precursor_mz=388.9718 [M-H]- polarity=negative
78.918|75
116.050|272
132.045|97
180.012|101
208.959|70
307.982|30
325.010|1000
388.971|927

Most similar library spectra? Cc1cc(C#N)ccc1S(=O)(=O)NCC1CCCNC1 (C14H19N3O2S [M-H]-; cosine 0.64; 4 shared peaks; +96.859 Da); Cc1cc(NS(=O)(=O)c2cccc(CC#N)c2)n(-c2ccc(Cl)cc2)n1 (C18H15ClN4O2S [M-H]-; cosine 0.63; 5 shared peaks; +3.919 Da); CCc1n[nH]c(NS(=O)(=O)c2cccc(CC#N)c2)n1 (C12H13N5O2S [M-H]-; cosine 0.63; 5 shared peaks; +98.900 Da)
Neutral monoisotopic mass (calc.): 389.9786
Molecular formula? C15H11BrN4O2S
Formula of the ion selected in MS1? C15H10BrN4O2S-
Notable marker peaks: 78.918 = bromide
Inferred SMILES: Cc1cc(C#N)ccc1S(=O)(=O)Nc1nc2cc(Br)ccc2[nH]1
What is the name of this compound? N-(5-bromo-1H-1,3-benzodiazol-2-yl)-4-cyano-2-methylbenzene-1-sulfonamide
MS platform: Bruker timsTOF Pro 2
Collision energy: 20/40/60 eV combined
Collision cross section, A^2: 179.3
